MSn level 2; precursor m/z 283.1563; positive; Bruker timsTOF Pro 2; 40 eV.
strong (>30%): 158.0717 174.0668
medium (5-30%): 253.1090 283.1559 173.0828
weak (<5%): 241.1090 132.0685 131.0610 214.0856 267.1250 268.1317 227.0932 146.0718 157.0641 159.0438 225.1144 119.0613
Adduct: [M+H]+
Precursor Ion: C16H19N4O+
Fragments: 253.1090 C14H13N4O+; 241.1090 C13H13N4O+; 173.0828 C9H9N4+; 132.0685 C8H8N2+; 131.0610 C8H7N2+
Formula: C16H18N4O
Groups: benzene ring, imidazole
Smiles: Cc1cc(-c2noc(C(C)(C)C3CC3)n2)cc2nc[nH]c12
